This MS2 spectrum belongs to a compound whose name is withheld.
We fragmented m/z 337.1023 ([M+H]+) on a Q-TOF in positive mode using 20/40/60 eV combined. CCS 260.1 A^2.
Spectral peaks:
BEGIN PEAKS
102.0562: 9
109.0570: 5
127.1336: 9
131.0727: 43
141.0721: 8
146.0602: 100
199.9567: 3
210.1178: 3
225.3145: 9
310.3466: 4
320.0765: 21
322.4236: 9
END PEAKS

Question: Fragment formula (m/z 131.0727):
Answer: C9H9N+
Question: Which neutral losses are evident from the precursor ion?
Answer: H3N (ammonia) to 320.0765
Question: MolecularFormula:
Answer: C16H17FN2O3S
Question: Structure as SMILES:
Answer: COc1cc(F)ccc1S(=O)(=O)NC1Cc2ccccc2C1N
